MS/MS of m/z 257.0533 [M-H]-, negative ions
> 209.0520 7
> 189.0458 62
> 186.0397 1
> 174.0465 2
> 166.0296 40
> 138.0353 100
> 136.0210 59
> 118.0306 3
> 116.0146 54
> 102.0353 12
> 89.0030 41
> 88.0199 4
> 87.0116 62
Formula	C14H8F2N2O
Fragments	209.0520 C13H6FN2-, 189.0458 C13H5N2-, 136.0210 C7H3FNO-, 116.0146 C7H2NO-, 102.0353 C7H4N-, 87.0116 C6HN-
Smiles	C(#N)c1cccc(C(=O)Nc2ccc(F)cc2F)c1
Instrument	Bruker timsTOF Pro 2
Collision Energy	60 eV
Ccs	153.2
